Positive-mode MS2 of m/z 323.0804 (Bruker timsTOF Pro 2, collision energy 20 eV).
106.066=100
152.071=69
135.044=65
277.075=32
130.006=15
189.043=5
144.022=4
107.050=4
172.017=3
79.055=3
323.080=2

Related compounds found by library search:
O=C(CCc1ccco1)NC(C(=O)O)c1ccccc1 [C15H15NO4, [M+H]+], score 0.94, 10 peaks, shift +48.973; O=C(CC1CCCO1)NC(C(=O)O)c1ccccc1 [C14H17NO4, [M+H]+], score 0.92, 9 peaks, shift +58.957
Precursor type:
[M+H]+
What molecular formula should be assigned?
C15H15ClN2O4
Assign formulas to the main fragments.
277.075 C14H14ClN2O2+; 152.071 C8H10NO2+; 135.044 C8H7O2+; 130.006 C5H5ClNO+; 106.066 C7H8N+
Resolved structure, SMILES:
Cc1noc(Cl)c1CCC(=O)NC(C(=O)O)c1ccccc1
